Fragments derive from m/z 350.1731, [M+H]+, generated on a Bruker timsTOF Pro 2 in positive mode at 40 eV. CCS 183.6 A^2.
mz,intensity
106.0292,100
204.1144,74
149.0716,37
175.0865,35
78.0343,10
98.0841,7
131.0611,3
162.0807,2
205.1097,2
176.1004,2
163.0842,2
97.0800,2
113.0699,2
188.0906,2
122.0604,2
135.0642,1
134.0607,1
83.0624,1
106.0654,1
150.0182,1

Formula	C18H19N7O
Smiles	O=C(c1cccnc1)N1CCN(Cc2nnnn2-c2ccccc2)CC1
